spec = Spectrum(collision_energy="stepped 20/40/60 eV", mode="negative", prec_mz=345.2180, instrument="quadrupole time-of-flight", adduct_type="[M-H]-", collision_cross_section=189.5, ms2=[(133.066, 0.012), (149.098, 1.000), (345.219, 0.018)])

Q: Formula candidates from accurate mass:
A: C20H30N2O3 (-1.1 ppm), C20H33ClF2 (+4.0 ppm), C16H34N4S2 (+8.1 ppm), C18H27FN6 (-8.2 ppm), C20H30F4 (-8.9 ppm); 18 CHNOPSFCl formulas within 10 ppm
Q: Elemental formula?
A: C20H30N2O3
Q: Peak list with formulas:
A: 149.098 C10H13O-
Q: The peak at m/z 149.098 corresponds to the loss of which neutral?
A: C10H16N2O2
Q: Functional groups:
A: amide, benzene ring, piperidine
Q: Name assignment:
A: 4-methyl-1-{2-[5-methyl-2-(propan-2-yl)phenoxy]propanoyl}piperidine-2-carboxamide
Q: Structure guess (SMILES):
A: Cc1ccc(C(C)C)c(OC(C)C(=O)N2CCC(C)CC2C(N)=O)c1
